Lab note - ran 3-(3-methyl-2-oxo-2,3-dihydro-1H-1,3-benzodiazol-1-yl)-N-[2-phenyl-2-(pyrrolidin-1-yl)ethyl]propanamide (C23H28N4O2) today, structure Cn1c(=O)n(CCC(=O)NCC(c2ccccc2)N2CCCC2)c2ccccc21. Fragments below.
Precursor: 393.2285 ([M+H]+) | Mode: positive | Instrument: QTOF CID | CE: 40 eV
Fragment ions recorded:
161.0717: 100 = C9H9N2O+
203.0823: 39 = C11H11N2O2+
120.0813: 24 = C8H10N+
174.0921: 14 = C11H12NO+
149.0716: 4 = C8H9N2O+
156.0814: 3 = C11H10N+
CCS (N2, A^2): 190.4
